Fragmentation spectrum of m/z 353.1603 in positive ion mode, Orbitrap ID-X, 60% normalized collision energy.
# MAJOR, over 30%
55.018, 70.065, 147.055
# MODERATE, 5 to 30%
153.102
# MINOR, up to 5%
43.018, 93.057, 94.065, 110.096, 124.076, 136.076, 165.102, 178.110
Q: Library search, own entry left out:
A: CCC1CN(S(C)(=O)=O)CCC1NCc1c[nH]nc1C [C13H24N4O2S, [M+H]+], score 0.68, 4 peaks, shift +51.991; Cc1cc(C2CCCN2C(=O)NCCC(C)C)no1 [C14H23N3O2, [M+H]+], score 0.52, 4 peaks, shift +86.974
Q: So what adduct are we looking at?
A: [M+H]+
Q: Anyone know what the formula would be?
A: C19H20N4O3
Q: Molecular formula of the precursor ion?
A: C19H21N4O3+
Q: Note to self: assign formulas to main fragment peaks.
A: 153.102 C8H13N2O+; 147.055 C8H7N2O+; 136.076 C8H10NO+; 70.065 C4H8N+; 55.018 C3H3O+
Q: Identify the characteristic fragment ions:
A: 70.065 = pyrrolinium (proline/pyrrolidine immonium)
Q: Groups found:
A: amide, benzene ring, pyrrolidine, pyrimidine
Q: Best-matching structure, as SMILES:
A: C1CCC(c2cc(C)on2)N1C(=O)CCn1cnc2ccccc2c1=O
Q: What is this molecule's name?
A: 3-{3-[2-(5-methyl-1,2-oxazol-3-yl)pyrrolidin-1-yl]-3-oxopropyl}-3,4-dihydroquinazolin-4-one
